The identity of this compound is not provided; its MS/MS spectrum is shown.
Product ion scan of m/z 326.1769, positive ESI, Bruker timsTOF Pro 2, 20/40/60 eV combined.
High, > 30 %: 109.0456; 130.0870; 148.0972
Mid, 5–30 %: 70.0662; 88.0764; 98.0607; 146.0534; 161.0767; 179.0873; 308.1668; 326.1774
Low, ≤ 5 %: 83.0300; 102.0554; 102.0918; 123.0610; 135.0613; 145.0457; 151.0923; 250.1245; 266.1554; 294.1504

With [M+H]+ as the ion type, we get M = 326.1769 - 1.0073 = 325.1696.
Mass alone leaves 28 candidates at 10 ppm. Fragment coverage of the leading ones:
C17H24FNO4 +2.1 ppm, 98%
C11H25FN5O3P +5.3 ppm, 61%
C20H23NO3 +5.6 ppm, 56%
C10H21F2N7O3 +6.9 ppm, 71%
With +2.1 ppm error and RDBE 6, C17H24FNO4 fits the fragments better than the alternatives.
Proposed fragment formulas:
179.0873 C11H12FO+, loss of C6H13NO3
148.0972 C6H14NO3+, loss of C11H11FO
130.0870 C6H12NO2+, loss of C11H13FO2
109.0456 C7H6F+, loss of C10H19NO4; fluorobenzyl
88.0764 C4H10NO+, loss of C13H15FO3
Possible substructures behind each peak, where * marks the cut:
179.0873 *C(=O)CC(C)Cc1cccc(F)c1
148.0972 *N(C)C(C(=O)OC)C(C)O
109.0456 *Cc1cccc(F)c1
88.0764 *C(C(C)O)N(*)C
What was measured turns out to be COC(=O)C(C(C)O)N(C)C(=O)CC(C)Cc1cccc(F)c1, i.e. C17H24FNO4.
